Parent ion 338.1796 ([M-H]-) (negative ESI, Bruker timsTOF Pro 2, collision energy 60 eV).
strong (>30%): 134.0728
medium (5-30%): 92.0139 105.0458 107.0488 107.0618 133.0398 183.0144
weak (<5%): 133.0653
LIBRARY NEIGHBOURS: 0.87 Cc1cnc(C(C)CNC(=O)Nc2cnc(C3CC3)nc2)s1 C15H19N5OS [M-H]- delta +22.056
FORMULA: C16H23F2N5O
PRECURSOR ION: C16H22F2N5O-
FRAGMENTS: 134.0728 C7H8N3-; 133.0398 C7H5N2O-; 107.0618 C6H7N2-; 107.0488 C7H7O-; 105.0458 C6H5N2-
SMILES: CCC1CN(C(=O)Nc2cnc(C3CC3)nc2)CCN1CC(F)F
